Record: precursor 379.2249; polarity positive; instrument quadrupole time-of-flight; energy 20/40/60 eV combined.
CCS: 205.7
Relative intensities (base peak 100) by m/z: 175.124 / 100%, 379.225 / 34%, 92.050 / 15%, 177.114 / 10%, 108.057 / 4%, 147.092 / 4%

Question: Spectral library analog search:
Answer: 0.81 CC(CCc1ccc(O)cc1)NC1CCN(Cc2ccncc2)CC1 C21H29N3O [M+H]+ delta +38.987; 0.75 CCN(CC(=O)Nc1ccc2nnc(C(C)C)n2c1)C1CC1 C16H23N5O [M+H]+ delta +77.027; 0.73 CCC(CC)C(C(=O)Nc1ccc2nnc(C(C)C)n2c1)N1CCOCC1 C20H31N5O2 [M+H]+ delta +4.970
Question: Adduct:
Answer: [M+H]+
Question: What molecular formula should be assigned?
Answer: C21H26N6O
Question: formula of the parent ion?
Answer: C21H27N6O+
Question: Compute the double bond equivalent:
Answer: 12
Question: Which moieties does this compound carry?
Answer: amide; tertiary amine; pyridine; piperidine
Question: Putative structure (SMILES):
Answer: CC(C)c1nnc2ccc(NC(=O)C3CCCCN3Cc3ccncc3)cn12
